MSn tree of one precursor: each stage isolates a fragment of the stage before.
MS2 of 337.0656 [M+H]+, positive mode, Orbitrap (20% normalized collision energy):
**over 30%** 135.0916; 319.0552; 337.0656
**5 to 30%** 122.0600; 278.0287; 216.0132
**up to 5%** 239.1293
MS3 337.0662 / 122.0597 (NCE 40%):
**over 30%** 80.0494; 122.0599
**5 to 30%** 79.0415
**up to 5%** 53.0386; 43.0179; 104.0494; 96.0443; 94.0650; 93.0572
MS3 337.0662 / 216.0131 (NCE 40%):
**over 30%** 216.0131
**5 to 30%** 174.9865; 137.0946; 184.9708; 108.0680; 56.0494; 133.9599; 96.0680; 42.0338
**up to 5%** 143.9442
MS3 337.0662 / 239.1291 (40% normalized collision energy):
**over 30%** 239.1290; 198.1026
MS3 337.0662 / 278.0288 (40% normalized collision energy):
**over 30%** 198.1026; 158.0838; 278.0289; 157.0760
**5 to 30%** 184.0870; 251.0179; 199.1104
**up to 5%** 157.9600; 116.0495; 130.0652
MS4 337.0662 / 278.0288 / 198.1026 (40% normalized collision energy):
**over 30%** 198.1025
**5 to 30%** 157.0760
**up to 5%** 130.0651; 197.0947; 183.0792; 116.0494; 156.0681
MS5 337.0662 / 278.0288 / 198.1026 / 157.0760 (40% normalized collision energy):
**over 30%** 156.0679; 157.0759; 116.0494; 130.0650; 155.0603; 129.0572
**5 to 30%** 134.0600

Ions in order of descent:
C14H18BrN4O+, minus C7H10BrN3 gives C7H8NO+
C14H18BrN4O+, minus C7H7NO gives C7H11BrN3+
C14H18BrN4O+, minus BrH3O gives C14H15N4+
- So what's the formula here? C14H17BrN4O
- Which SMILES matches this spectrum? c1(N(C)CC(O)c2cccnc2)nc(C)nc(C)c1Br
